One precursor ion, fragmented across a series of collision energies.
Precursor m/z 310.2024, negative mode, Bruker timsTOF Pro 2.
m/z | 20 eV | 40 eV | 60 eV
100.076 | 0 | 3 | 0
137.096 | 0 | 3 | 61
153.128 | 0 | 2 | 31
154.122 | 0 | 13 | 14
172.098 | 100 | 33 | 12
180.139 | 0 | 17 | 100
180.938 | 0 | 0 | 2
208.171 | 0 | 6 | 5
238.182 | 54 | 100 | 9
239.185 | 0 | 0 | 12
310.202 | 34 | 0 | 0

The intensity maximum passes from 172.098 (C8H14NO3-) at low energy to 180.139 (C11H18NO-) at high energy.
Ionization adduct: [M-H]-. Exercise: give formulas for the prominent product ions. 238.182 C14H24NO2-, 180.139 C11H18NO-, 172.098 C8H14NO3-, 154.122 C9H16NO-, 153.128 C10H17O-, 137.096 C9H13O-. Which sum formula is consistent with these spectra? C17H29NO4. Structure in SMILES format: CC1CCCC(CC(=O)N(CCC(=O)O)C2CCOCC2)C1.
